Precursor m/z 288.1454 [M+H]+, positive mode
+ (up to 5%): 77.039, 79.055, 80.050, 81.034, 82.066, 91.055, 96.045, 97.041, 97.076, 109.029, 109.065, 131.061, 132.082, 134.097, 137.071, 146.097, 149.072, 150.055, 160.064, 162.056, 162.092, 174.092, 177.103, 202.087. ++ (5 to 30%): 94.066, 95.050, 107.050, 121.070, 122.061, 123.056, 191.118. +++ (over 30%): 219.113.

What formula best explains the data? C14H17N5O2. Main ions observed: 219.113 C12H15N2O2+, 191.118 C11H15N2O+, 174.092 C11H12NO+, 123.056 C6H7N2O+, 122.061 C7H8NO+, 107.050 C7H7O+, 94.066 C6H8N+, 80.050 C5H6N+. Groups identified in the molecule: amide; primary amine; pyrrolidine; furan. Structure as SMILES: NC12CCC1CN(C(=O)c1ccc(Cn3ccnn3)o1)C2. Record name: rac-(1R,5S)-3-{5-[(1H-1,2,3-triazol-1-yl)methyl]furan-2-carbonyl}-3-azabicyclo[3.2.0]heptan-1-amine. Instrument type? Bruker timsTOF Pro 2. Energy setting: stepped 20/40/60 eV. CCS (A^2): 162.7.
